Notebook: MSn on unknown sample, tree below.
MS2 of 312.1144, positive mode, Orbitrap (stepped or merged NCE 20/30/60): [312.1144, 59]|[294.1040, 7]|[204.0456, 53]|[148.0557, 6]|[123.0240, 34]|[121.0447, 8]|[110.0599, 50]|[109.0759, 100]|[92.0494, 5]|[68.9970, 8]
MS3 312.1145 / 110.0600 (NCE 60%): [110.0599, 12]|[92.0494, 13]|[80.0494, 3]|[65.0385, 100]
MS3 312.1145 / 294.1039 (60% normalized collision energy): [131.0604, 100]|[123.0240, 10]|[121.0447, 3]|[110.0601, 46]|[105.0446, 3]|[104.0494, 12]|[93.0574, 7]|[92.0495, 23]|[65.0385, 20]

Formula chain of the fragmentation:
C17H15FN3O2+, minus H2O gives C17H13FN3O+
Which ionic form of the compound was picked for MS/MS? [M+H]+. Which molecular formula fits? C17H14FN3O2. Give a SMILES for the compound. O=C(Cc1cc(-c2ccccc2F)on1)NCc1ccccn1.
